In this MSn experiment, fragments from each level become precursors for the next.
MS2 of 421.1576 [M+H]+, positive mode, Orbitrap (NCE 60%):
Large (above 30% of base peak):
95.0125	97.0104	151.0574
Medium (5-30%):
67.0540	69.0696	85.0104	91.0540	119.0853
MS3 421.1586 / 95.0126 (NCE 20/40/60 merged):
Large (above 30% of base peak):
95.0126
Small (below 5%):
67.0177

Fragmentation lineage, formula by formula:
C24H25N2O3S+, minus C19H22N2OS gives C5H3O2+
FORMULA	C24H24N2O3S
SMILES	O=C(c1ccco1)N1CCc2ccc(NC(=O)C3(c4cccs4)CCCC3)cc2C1
